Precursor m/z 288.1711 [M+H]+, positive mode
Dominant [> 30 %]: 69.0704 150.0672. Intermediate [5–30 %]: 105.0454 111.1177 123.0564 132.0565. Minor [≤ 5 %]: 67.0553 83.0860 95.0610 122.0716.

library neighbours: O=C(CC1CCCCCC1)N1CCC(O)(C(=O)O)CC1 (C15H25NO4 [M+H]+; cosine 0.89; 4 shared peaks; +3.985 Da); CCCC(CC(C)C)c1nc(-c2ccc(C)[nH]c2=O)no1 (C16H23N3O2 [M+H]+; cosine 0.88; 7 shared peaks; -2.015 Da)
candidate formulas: C16H21N3O2 (+1.6 ppm), C13H25ClF3N (+3.7 ppm), C15H26ClNO2 (-4.8 ppm); 13 CHNOPSFCl formulas within 10 ppm
formula: C16H21N3O2
fragments: 150.0672 C7H8N3O+, 132.0565 C7H6N3+, 69.0704 C5H9+
smiles: Cc1ccc(-c2noc(C3CCC(C)(C)CC3)n2)c(=O)[nH]1
instrument: Bruker timsTOF Pro 2
collision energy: 40 eV
ccs: 172.7
